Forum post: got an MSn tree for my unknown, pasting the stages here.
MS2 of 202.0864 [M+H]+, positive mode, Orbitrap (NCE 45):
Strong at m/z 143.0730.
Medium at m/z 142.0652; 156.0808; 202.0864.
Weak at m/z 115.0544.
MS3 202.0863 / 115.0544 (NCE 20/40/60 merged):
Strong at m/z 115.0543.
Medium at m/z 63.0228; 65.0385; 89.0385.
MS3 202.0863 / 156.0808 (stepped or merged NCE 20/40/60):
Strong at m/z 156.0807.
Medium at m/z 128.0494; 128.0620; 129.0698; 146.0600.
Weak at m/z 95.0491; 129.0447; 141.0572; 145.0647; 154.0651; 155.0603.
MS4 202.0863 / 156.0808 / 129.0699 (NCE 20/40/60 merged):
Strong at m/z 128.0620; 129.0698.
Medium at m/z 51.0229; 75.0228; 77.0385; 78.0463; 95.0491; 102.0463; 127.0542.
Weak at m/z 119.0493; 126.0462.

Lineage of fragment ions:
C12H12NO2+, minus CH2O2 gives C11H10N+, minus CHN gives C10H9+
formula	C12H11NO2
smiles	O=C(O)CCc1cncc2ccccc12
name	3-(isoquinolin-4-yl)propanoic acid
